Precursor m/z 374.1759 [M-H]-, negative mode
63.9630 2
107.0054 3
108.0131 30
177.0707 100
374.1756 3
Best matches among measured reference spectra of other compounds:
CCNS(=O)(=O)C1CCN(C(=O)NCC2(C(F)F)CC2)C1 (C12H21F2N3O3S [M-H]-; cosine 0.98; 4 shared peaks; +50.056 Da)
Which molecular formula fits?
C16H29N3O5S
Assigned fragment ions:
108.0131 C2H6NO2S-
Connectivity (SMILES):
CCNS(=O)(=O)C1CCN(C(=O)NC2CCOC3(CCOCC3)C2)C1
MS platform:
Bruker timsTOF Pro 2
Energy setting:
20/40/60 eV combined
Collision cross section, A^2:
187.6
